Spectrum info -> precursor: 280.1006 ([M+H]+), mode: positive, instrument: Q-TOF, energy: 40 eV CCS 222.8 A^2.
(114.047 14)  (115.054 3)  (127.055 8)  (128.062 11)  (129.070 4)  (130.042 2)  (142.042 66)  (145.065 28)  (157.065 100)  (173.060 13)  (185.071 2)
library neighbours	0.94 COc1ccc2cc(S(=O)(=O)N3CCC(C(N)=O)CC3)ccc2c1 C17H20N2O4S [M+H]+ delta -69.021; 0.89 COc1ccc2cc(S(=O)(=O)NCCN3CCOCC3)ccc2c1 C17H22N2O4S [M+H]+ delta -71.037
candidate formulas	C14H17NO3S (+1.5 ppm), C11H18FNO4S (-2.6 ppm), C11H15F2NO5 (+5.4 ppm), C12H14FN5S (-7.4 ppm), C6H13F4N5O3 (-7.6 ppm); 23 CHNOPSFCl formulas within 10 ppm
formula	C14H17NO3S
fragments	157.065 C11H9O+, 145.065 C10H9O+, 142.042 C10H6O+, 129.070 C10H9+, 128.062 C10H8+, 127.055 C10H7+, 114.047 C9H6+
smiles	O=S(=O)(NC(C)C)c1ccc2cc(OC)ccc2c1
